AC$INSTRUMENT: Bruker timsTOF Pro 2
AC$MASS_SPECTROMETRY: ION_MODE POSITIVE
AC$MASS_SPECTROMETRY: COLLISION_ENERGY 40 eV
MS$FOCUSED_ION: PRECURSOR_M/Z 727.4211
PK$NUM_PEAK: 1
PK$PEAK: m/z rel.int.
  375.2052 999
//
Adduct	[2M+Na]+
Neutral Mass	352.2151
Formula	C22H28N2O2
